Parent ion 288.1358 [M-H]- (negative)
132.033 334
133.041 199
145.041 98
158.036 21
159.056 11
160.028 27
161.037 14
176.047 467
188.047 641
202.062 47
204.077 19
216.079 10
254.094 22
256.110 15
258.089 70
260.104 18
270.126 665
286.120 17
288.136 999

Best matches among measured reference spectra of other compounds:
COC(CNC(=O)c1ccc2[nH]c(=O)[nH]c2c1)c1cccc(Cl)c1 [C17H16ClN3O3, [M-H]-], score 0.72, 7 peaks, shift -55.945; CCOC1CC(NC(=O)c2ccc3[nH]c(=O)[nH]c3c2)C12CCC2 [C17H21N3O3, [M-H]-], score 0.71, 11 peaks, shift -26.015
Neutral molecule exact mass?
289.1426
What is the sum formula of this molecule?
C15H19N3O3
Proposed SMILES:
CCC1(O)CCN(C(=O)c2ccc3[nH]c(=O)[nH]c3c2)CC1
Which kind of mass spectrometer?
Bruker timsTOF Pro 2
Which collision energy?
40 eV
CCS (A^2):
176.3
